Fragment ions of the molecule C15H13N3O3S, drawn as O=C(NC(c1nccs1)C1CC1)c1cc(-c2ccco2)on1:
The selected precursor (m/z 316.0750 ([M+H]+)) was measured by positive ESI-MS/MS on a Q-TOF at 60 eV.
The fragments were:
98.006 25
105.057 7
123.014 100
136.022 49
138.037 22
